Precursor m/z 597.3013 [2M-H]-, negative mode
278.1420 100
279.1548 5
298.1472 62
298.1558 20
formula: C16H18FN5
smiles: Cc1nc(C2CCCCN2Cc2ccc(C#N)cc2F)n[nH]1
instrument: Bruker timsTOF Pro 2
collision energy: 20 eV
ccs: 243.4
